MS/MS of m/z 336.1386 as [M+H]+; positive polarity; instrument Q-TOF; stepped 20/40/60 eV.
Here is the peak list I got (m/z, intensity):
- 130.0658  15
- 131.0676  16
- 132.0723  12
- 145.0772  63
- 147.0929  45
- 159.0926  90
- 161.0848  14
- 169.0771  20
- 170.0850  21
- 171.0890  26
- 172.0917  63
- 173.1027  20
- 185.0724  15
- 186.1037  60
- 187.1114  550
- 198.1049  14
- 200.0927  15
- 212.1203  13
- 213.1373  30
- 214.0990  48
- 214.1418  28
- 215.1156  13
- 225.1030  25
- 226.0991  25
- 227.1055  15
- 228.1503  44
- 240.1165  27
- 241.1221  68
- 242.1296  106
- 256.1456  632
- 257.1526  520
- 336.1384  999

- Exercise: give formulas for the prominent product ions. 257.1526 C15H19N3O+; 256.1456 C15H18N3O+; 242.1296 C14H16N3O+; 186.1037 C11H12N3+; 159.0926 C10H11N2+
- Annotation, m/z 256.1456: C15H18N3O+
- So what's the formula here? C16H21N3O3S
- Anyone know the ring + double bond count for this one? 8
- Any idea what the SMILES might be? Cc1cc(C)n(-c2cccc(NC(=O)C(C)(C)S(C)(=O)=O)c2)n1
